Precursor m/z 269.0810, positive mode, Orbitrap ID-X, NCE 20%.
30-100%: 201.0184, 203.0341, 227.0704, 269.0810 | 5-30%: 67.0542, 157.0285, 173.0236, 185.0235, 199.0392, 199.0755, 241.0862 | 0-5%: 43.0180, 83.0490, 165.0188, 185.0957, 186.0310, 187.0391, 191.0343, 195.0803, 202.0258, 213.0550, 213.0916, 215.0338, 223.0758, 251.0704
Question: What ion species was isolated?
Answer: [M+H-2H2O]+
Question: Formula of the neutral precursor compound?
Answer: C16H16O6
Question: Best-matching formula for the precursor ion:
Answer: C16H13O4+
Question: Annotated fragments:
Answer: 227.0704 C14H11O3+, 203.0341 C11H7O4+, 201.0184 C11H5O4+
Question: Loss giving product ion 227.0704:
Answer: C2H2O
Question: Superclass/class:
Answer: Furanocoumarins
Question: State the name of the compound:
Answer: Heraclenol
Question: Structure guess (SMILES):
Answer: CC(C)(O)C(O)COc1c2occc2cc2ccc(=O)oc12
Question: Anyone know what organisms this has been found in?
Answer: Skimmia laureola, Rhadinothamnus rudis, Metrodorea flavida, Decatropis bicolor, among others
